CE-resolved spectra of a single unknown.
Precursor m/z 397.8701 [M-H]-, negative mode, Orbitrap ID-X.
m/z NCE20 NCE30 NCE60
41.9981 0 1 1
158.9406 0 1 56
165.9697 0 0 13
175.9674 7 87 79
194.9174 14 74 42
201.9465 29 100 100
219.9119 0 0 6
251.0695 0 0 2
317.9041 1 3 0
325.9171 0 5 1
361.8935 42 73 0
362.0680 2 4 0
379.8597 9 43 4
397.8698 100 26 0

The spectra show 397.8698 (C13H5Cl5NO3-) as the strongest signal at low energy, with 201.9465 (C7H2Cl2NO2-) taking its place at high energy.
Q: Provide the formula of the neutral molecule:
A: C13H6Cl5NO3
Q: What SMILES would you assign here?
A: O=C(Nc1cc(Cl)cc(Cl)c1O)c1c(O)c(Cl)cc(Cl)c1Cl
Q: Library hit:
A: Oxyclozanide
